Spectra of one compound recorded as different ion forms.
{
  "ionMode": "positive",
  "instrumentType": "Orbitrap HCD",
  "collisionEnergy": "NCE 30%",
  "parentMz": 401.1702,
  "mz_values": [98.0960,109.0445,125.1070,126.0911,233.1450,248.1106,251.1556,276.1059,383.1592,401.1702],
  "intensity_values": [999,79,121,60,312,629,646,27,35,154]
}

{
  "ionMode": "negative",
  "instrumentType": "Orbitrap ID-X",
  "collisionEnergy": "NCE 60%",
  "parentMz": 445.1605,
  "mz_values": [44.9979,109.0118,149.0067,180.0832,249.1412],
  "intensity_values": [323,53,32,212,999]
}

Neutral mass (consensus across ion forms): 400.1629 from 401.1702 as [M+H]+; 400.1623 from 445.1605 as [M+HCOO]-
1. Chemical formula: C22H25FN2O2S
2. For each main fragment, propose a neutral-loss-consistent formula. from the [M+H]+ precursor, 251.1556 C14H20FN2O+; 248.1106 C14H18NOS+; 233.1450 C14H18FN2+; 125.1070 C7H13N2+; 98.0960 C6H12N+
3. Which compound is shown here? N-[(3-FLUOROPHENYL)METHYL]-3-METHYL-1-[2-(PHENYLSULFANYL)ACETYL]PIPERIDINE-3-CARBOXAMIDE
4. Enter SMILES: CC1(C(=O)NCc2cccc(F)c2)CCCN(C(=O)CSc2ccccc2)C1
